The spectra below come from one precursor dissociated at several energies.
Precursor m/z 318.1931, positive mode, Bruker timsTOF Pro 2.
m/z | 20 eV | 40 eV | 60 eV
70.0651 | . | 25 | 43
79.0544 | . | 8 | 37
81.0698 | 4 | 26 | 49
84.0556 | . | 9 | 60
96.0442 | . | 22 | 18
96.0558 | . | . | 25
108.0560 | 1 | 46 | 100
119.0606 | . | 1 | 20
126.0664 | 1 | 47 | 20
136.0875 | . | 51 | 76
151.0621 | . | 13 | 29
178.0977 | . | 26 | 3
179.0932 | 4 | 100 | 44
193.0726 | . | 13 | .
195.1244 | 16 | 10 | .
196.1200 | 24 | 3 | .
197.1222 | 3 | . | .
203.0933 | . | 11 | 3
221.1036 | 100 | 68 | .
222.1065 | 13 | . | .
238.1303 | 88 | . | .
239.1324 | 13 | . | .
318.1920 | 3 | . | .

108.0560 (C5H6N3+) becomes the base peak at high energy, while 221.1036 (C10H13N4O2+) holds that role at low energy.
Selected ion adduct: [M+H]+
Identify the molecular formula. C16H23N5O2
Enter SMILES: CC(=O)Nc1ccn(C2CCN(C(=O)NC3C=CCCC3)C2)n1
Compound: N-(cyclohex-2-en-1-yl)-3-(3-acetamido-1H-pyrazol-1-yl)pyrrolidine-1-carboxamide
